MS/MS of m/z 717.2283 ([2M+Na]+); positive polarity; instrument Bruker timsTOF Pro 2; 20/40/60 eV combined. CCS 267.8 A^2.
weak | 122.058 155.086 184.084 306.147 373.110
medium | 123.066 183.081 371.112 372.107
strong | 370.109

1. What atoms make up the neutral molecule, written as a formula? C18H21NO4S
2. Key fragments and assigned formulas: 370.109 C18H21NNaO4S+
3. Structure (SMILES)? CC(C(=O)N(C)C)S(=O)(=O)Cc1ccccc1Oc1ccccc1
4. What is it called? N,N-dimethyl-2-[(2-phenoxyphenyl)methanesulfonyl]propanamide
